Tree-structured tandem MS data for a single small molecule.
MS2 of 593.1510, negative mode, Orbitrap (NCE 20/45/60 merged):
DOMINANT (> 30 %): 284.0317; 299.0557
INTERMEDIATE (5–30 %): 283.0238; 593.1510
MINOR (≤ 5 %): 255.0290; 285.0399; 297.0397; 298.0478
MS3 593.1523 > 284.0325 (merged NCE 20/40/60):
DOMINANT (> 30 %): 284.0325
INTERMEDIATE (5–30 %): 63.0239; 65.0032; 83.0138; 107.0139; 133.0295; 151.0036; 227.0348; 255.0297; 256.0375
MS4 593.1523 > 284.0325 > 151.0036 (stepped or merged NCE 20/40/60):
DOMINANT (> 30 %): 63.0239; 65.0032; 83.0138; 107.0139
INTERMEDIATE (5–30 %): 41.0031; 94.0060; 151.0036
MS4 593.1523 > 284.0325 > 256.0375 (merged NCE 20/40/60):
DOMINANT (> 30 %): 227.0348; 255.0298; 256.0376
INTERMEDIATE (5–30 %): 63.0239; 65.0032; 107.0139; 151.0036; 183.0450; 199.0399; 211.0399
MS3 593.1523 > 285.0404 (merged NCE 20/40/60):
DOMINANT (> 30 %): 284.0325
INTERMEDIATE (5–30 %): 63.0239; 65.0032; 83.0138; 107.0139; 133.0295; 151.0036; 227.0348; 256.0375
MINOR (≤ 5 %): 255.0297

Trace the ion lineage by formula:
C27H29O15- -(C12H21O9)-> C15H8O6- -(CO)-> C14H8O5-
C27H29O15- -(C12H20O9)-> C15H9O6-
ADDUCT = [M-H]-
FORMULA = C27H30O15
NP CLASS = Shikimates and Phenylpropanoids; Flavonoids
SMILES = COc1cc(-c2cc(=O)c3c(O)cc(OC4OC(CO)C(O)C(O)C4OC4OCC(O)(CO)C4O)cc3o2)ccc1O
NAME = 3'-Methoxyapiin
REPORTED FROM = Apium graveolens
